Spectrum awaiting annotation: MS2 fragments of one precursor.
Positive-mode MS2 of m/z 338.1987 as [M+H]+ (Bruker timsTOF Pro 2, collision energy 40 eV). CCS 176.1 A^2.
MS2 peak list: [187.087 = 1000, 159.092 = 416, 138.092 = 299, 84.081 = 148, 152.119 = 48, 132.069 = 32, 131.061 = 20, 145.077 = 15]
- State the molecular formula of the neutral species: C19H23N5O
- Key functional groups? amide, benzene ring, pyrrolidine, imidazole, pyrazole
- Which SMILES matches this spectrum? O=C(CCCc1nc2ccccc2[nH]1)N1CCCC1Cn1cccn1
